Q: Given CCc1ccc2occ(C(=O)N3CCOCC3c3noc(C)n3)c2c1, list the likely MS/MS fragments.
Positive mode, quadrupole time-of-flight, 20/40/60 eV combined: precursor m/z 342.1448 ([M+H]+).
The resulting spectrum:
"Product m/z","Rel. Int.","ion"
"173.0606","100","C11H9O2+"
"130.0422","6",""
"115.0552","5","C9H7+"
"91.0548","3","C7H7+"
"158.0372","2",""
"117.0708","2","C9H9+"
